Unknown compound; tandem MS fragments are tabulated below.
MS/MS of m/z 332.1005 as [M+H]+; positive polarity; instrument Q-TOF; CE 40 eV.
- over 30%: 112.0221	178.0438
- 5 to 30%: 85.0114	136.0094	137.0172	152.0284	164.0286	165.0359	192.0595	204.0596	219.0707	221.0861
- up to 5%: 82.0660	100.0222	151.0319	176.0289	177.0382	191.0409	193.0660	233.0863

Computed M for [M+H]+: 332.1005 - 1.0073 = 331.0932
At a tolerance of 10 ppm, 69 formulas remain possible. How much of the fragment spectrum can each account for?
C16H23Cl2NS +1.2 ppm, 100%
C12H18FN5OS2 -1.4 ppm, 100%
C15H17N5S2 +2.1 ppm, 100%
C14H13F4N3O2 -3.5 ppm, 100%
C11H17N5O5S -5.5 ppm, 100%
Parsimony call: C15H17N5S2 (+2.1 ppm, RDBE 10) beats C16H23Cl2NS, which covers the fragments equally but needs more heteroatom kinds.
Going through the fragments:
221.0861 C10H13N4S+, loss of C5H5NS
204.0596 C10H10N3S+, loss of C5H8N2S
178.0438 C8H8N3S+, loss of C7H10N2S
165.0359 C7H7N3S+, loss of C8H11N2S
164.0286 C7H6N3S+, loss of C8H12N2S
137.0172 C6H5N2S+, loss of C9H13N3S
112.0221 C5H6NS+, loss of C10H12N4S
Substructures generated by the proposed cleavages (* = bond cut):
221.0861 *N1CCN(c2ncnc3sccc23)CC1
204.0596 *CCN(CC*)c1ncnc2sccc12
137.0172 *c1ncnc2sccc12
112.0221 *Cc1scnc1C
Candidate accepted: Cc1ncsc1CN1CCN(c2ncnc3sccc23)CC1, C15H17N5S2.
